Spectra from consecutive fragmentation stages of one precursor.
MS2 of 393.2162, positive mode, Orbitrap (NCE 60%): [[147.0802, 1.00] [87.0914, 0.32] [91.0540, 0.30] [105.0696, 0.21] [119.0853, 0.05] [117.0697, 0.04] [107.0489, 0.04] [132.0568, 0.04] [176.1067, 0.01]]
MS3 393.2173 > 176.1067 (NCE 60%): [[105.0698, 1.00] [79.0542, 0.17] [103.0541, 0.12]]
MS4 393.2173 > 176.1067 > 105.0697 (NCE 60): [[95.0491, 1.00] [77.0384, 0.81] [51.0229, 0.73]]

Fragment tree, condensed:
C24H29N2O3+ -(C13H15NO2)-> C11H14NO+ -(C3H5NO)-> C8H9+
What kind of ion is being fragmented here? [M+H]+
Molecular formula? C24H28N2O3
Compound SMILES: COc1cccc2c1C(C(=O)N1CCN(C(=O)Cc3ccccc3C)CC1)CC2
